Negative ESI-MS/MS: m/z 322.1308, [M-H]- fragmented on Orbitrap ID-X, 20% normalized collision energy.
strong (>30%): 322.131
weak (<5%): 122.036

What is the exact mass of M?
323.1382
Formula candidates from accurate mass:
C17H17N5O2 (-0.5 ppm), C11H23Cl2N7 (-3.5 ppm), C14H18FN5O3 (-4.0 ppm); 17 CHNOPSFCl formulas within 5 ppm
Molecular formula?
C17H17N5O2
IHD?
12
What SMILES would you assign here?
O=C(c1cc(=O)n2[nH]cnc2n1)N1CCC(Cc2ccccc2)C1
